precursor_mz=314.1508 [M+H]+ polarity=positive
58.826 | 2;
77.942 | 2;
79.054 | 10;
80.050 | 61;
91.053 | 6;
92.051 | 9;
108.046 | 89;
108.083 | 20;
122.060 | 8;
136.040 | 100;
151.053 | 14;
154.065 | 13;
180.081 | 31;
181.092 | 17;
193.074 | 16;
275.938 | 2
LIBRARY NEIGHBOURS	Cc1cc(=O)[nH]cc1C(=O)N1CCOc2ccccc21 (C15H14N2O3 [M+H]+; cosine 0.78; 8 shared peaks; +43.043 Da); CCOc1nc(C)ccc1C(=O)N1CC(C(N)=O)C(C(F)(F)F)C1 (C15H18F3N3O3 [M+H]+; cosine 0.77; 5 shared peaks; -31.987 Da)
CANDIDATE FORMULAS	C17H19N3O3 (+2.8 ppm), C15H21F2N3S (+3.5 ppm), C15H16FN7 (-5.1 ppm), C13H25ClFNO4 (-6.7 ppm); 34 CHNOPSFCl formulas within 10 ppm
FORMULA	C17H19N3O3
FRAGMENTS	136.040 C7H6NO2+; 108.083 C7H10N+; 108.046 C6H6NO+; 92.051 C6H6N+; 80.050 C5H6N+
RDBE	10
GROUPS	amide; benzene ring; pyridine
SMILES	CCOc1nc(C)ccc1C(=O)Nc1cc(C(N)=O)ccc1C
NAME	N-(5-carbamoyl-2-methylphenyl)-2-ethoxy-6-methylpyridine-3-carboxamide
INSTRUMENT	Bruker timsTOF Pro 2
COLLISION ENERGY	60 eV
CCS	181.8
